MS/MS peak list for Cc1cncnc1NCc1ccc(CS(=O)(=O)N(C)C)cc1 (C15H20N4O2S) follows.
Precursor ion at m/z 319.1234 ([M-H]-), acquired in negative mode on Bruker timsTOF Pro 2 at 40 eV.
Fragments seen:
63.962 24 O2S-
64.971 12 HO2S-
106.041 3 C5H4N3-
107.049 5
108.013 100 C2H6NO2S-
210.102 28 C13H12N3-
210.111 4
